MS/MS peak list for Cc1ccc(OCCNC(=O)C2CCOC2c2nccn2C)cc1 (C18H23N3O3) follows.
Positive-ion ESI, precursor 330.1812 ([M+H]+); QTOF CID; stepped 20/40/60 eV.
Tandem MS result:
MZ | Int.
330.1820 | 100.0
153.1027 | 66.6
179.0820 | 52.6
135.0903 | 26.6
123.0918 | 22.4
122.0841 | 18.3
107.0603 | 16.0
133.0754 | 10.8
121.0761 | 10.5
111.0557 | 9.0
120.0681 | 7.8
83.0609 | 6.2
91.0546 | 5.5
119.0606 | 4.1
161.0715 | 4.1
97.0287 | 3.9
109.0399 | 3.7
